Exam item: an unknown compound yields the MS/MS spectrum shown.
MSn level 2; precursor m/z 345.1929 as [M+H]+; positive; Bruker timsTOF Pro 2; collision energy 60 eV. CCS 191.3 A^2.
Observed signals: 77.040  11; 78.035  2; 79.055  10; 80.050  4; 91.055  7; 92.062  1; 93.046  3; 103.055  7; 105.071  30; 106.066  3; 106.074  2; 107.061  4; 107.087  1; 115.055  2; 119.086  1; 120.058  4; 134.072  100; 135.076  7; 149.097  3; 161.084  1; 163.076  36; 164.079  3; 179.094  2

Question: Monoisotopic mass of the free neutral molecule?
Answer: 344.1848
Question: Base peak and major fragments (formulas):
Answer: 163.076 C10H11O2+; 134.072 C7H8N3+; 105.071 C8H9+
Question: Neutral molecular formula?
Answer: C18H24N4O3
Question: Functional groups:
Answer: amide; methoxy; benzene ring
Question: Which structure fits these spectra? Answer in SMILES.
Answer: COCc1nc2n(n1)CC(NC(=O)c1cc(C)c(OC)c(C)c1)CC2
Question: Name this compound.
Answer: 4-methoxy-N-[2-(methoxymethyl)-5H,6H,7H,8H-[1,2,4]triazolo[1,5-a]pyridin-6-yl]-3,5-dimethylbenzamide
